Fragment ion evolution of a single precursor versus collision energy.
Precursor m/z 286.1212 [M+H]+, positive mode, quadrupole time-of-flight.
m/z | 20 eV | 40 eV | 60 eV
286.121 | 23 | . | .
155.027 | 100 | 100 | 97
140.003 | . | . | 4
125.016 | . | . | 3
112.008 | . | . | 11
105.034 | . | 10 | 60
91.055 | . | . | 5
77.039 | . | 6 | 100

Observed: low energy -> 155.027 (C8H8ClO+) base peak; high energy -> 77.039 (C6H5+) base peak.
{"fragments": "155.027 C8H8ClO+; 112.008 C6H5Cl+; 105.034 C7H5O+; 77.039 C6H5+", "formula": "C14H20ClNO3", "smiles": "COc1ccc(CN2CCC(O)C(CO)C2)cc1Cl"}
